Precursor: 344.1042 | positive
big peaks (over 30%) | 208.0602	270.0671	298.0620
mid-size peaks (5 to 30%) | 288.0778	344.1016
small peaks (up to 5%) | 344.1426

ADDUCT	[M+H]+
NEUTRAL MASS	343.0968
CANDIDATE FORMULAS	C17H14FN3O4 (+0.3 ppm), C14H18ClF4NO2 (+2.1 ppm), C15H19FNO5P (-4.6 ppm), C13H23Cl2NO5 (+4.6 ppm); 44 CHNOPSFCl formulas within 5 ppm
FORMULA	C17H14FN3O4
FRAGMENTS	298.0620 C15H9FN3O3+; 288.0778 C14H11FN3O3+; 270.0671 C14H9FN3O2+
SMILES	CCOC(=O)Cn1cc(-c2nc(-c3ccccc3F)no2)ccc1=O
INSTRUMENT	Orbitrap ID-X
COLLISION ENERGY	NCE 20%
